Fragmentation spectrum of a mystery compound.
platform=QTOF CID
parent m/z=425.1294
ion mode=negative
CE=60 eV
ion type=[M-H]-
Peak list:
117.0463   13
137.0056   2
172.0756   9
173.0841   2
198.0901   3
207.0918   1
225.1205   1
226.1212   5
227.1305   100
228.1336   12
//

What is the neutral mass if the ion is [M-H]-? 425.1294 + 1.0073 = 426.1367 Da.
Mass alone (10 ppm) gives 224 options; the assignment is C21H22N4O4S, error +1.2 ppm, RDBE 13.
Working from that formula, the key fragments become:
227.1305 C13H15N4-, loss of C8H6O4S
117.0463 C7H5N2-, loss of C14H16N2O4S
Fragment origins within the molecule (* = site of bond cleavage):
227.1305 *Nc1cccc(-c2nnc3n2CCCCC3)c1
Assigned: 4-methyl-3-[(3-{5H,6H,7H,8H,9H-[1,2,4]triazolo[4,3-a]azepin-3-yl}phenyl)sulfamoyl]benzoic acid / C21H22N4O4S / c1ccc(-c2nnc3n2CCCCC3)cc1NS(=O)(=O)c1cc(C(=O)O)ccc1C
